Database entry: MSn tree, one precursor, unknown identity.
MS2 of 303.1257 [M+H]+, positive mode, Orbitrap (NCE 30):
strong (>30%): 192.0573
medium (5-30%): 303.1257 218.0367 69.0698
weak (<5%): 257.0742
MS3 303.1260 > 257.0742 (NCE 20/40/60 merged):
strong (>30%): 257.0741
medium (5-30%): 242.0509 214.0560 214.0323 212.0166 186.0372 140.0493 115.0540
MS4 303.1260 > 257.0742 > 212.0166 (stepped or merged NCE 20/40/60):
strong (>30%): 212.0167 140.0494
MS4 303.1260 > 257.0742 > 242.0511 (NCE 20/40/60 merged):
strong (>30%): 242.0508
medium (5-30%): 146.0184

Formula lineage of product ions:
C17H20ClN2O+ -(CH6N2)-> C16H14ClO+ -(CH3)-> C15H11ClO+
Q: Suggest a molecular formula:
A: C17H19ClN2O
Q: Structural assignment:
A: Cc1[nH]c(-c2ccc(Cl)cc2)cc1C(=O)NC1CCCC1
